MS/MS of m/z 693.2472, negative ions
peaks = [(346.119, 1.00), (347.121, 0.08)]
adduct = [2M-H]-
formula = C20H17N3O3
fragments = 346.119 C20H16N3O3-
instrument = Bruker timsTOF Pro 2
collision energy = 40 eV
ccs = 262.1
